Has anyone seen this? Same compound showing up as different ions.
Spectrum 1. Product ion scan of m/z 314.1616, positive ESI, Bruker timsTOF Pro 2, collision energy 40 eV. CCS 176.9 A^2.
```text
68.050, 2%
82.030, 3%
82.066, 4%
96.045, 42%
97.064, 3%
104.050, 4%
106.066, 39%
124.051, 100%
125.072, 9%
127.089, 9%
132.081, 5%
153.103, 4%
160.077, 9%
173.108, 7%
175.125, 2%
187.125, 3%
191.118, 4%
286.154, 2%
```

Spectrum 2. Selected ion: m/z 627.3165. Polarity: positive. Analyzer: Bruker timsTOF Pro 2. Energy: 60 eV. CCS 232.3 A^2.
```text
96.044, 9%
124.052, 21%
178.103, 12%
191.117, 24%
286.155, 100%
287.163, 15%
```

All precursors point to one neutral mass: 313.1543 from 314.1616 as [M+H]+, 313.1546 from 627.3165 as [2M+H]+.
{"formula": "C16H19N5O2", "fragments": "from the [2M+H]+ precursor, 191.117 C11H15N2O+, 124.052 C5H6N3O+, 96.044 C5H6NO+", "smiles": "CN(C(=O)Cc1cnnn1C)C1CCN(c2ccccc2)C1=O"}
